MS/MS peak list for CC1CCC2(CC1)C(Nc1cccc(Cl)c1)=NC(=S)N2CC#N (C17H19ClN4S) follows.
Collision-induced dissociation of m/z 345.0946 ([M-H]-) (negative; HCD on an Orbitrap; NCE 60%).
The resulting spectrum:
ions = {57.9751: (100, "CNS-"), 126.0110: (16, "C6H5ClN-"), 151.0062: (8, "C7H4ClN2-"), 272.0955: (5, "C15H15ClN3-"), 275.0282: (3, "C13H10ClN3S-"), 318.0834: (76, "C16H17ClN3S-")}
